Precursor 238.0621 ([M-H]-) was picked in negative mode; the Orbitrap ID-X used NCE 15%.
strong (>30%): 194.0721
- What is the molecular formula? C13H9N3O2
- Predicted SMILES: O=C(O)c1cccnc1-n1cnc2ccccc21
